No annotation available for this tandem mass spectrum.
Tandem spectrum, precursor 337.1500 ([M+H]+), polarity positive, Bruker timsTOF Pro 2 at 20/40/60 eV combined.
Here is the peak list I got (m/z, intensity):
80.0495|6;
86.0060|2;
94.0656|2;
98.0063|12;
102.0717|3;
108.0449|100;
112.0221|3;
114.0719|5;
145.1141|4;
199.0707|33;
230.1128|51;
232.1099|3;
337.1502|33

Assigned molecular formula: C16H21FN4OS. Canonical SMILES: Cc1[nH]ccc1C(=O)N(C)CC1CC(F)CN1Cc1nccs1.
